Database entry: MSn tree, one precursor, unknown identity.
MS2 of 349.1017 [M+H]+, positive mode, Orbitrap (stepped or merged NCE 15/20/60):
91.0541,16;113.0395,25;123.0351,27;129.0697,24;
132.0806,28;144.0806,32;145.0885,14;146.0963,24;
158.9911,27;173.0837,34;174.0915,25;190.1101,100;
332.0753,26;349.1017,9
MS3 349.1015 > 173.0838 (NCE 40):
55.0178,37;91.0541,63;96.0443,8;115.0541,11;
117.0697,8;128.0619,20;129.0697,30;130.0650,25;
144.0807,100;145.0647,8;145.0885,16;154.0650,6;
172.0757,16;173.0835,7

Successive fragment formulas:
C17H18FN2O3S+ -(C6H7FNO2S)-> C11H11NO+
{"formula": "C17H17FN2O3S", "smiles": "O=C1CCC(NS(=O)(=O)c2ccc(F)cc2)C(c2ccccc2)N1"}
